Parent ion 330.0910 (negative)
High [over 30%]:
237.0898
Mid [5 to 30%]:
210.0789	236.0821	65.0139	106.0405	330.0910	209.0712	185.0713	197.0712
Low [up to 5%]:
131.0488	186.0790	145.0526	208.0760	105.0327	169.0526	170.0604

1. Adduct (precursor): [M-H]-
2. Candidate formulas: C11H18ClN7OS (+0.2 ppm), C19H13F4N (-0.4 ppm), C9H11F6N7 (+0.8 ppm), C16H17N3O3S (-2.4 ppm), C9H17N9OS2 (-4.4 ppm); 34 CHNOPSFCl formulas within 5 ppm
3. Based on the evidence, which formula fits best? C16H17N3O3S
4. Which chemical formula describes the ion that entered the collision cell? C16H16N3O3S-
5. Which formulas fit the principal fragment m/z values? 131.0488 C7H5N3-
6. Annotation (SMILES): CCOc1ccc(S(=O)(=O)Nc2ccn3nccc3c2)cc1C
7. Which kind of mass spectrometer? Orbitrap ID-X
8. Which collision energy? NCE 45%
